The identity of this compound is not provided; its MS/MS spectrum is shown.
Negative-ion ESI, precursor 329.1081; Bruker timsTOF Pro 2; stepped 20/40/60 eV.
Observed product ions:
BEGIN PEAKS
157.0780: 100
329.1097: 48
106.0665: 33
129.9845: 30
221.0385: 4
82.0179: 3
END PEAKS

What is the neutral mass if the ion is [M-H]-? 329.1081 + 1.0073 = 330.1154 Da.
Mass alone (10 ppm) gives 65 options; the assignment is C16H18N4O2S, error +1.0 ppm, RDBE 10.
Main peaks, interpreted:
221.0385 C10H9N2O2S-, loss of C6H8N2
157.0780 C10H9N2-, loss of C6H8N2O2S
129.9845 C3H2N2O2S-, loss of C13H15N2
Substructure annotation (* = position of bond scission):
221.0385 *S(=O)(=O)c1nccn1-c1cccc(C)c1
157.0780 *c1nccn1-c1cccc(C)c1
129.9845 *n1ccnc1S(*)(=O)=O
Hence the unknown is C(CCS(=O)(=O)c1nccn1-c1cccc(C)c1)c1cn[nH]c1, corresponding to C16H18N4O2S.
